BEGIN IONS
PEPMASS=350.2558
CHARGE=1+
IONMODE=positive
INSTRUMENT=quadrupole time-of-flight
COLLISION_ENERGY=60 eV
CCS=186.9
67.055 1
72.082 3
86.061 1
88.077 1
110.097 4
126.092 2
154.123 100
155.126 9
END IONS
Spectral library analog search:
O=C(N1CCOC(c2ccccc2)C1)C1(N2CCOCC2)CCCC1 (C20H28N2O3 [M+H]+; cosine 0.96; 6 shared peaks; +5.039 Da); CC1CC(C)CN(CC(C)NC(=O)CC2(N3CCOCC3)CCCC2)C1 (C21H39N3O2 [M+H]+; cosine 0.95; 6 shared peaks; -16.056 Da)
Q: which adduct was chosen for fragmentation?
[M+H]+
Chemical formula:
C18H31N5O2
Connectivity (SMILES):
CN(C)CCn1ccc(NC(=O)CC2(N3CCOCC3)CCCC2)n1
